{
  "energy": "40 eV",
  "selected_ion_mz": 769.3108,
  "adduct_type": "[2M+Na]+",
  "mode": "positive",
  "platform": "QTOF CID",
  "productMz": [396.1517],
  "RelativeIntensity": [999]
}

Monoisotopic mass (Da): 373.1613. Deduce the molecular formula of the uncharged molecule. C17H22F3N3O3.
